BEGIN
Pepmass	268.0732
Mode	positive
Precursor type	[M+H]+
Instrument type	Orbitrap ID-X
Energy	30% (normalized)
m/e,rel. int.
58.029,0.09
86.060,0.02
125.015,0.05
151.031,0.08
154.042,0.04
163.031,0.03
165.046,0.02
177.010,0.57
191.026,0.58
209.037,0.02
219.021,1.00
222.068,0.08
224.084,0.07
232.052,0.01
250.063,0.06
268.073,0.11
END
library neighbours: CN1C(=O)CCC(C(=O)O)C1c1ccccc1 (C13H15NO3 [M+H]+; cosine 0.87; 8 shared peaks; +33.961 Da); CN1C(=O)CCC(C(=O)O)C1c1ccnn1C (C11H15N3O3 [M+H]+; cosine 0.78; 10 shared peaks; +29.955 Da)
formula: C13H14ClNO3
precursor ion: C13H15ClNO3+
diagnostic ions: 125.015 = chlorobenzyl
rdbe: 7
name: 2-(3-chlorophenyl)-1-methyl-6-oxopiperidine-3-carboxylic acid
smiles: CN1C(=O)CCC(C(=O)O)C1c1cccc(Cl)c1
